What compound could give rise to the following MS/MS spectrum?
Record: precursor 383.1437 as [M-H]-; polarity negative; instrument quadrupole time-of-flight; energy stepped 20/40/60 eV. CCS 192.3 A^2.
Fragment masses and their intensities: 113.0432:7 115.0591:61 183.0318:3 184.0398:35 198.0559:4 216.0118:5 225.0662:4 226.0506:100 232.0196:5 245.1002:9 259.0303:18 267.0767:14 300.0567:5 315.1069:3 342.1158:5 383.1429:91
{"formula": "C21H24N2O3S", "smiles": "Cc1noc(C)c1NC(=O)c1oc2ccccc2c1CSC1CCCCC1", "name": "3-[(cyclohexylsulfanyl)methyl]-N-(3,5-dimethyl-1,2-oxazol-4-yl)-1-benzofuran-2-carboxamide"}
